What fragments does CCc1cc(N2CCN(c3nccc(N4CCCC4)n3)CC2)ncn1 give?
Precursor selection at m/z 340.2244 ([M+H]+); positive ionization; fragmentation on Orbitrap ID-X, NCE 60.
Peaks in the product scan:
191.129 100
217.145 88
150.102 78
176.118 15
135.079 5
166.097 5
123.091 4
